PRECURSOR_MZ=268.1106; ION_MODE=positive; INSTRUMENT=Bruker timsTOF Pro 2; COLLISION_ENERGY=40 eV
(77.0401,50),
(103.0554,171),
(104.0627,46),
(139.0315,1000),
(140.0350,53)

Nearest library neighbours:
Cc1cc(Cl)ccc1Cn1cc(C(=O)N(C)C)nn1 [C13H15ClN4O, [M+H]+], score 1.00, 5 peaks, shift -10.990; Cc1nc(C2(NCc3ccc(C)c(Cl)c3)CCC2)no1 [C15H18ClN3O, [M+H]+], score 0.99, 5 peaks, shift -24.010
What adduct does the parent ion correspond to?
[M+H]+
Calc. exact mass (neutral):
267.1026
Candidate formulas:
C9H15F2N3O4 (+1.0 ppm), C14H18ClNO2 (+2.7 ppm), C12H17N3O2S (-3.1 ppm), C7H12F3N7O (-8.3 ppm), C9H15F6NO (-9.2 ppm); 22 CHNOPSFCl formulas within 10 ppm
Neutral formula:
C14H18ClNO2
Note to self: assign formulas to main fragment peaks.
139.0315 C8H8Cl+, 103.0554 C8H7+, 77.0401 C6H5+
Proposed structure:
Cc1c(Cl)cccc1CN1CCCC(C(=O)O)C1
